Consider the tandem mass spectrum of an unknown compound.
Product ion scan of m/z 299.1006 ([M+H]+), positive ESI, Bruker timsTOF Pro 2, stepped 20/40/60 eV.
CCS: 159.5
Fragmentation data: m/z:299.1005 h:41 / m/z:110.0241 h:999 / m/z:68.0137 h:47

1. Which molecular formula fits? C14H13F3N2O2
2. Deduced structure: C(F)(F)(F)c1ccc(N(CC)C(=O)c2ncoc2C)cc1
